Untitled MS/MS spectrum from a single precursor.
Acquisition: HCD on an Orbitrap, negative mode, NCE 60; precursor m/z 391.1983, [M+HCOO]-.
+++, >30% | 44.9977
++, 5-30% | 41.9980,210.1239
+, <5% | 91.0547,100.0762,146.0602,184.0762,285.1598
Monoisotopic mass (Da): 346.2005
State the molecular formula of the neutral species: C18H26N4O3
Any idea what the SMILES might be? NC(=O)NC(Cc1ccccc1)C(=O)NCC1CN2CCCC2CO1
